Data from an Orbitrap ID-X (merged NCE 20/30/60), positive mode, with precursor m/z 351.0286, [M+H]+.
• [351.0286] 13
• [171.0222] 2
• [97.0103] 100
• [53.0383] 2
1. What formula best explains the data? C15H14N2O2S3
2. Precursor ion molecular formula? C15H15N2O2S3+
3. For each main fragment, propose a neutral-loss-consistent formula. 97.0103 C5H5S+
4. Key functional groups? sulfonamide, pyridine, thiophene
5. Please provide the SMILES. O=S(=O)(c1cccs1)N(Cc1ccsc1)Cc1ccccn1
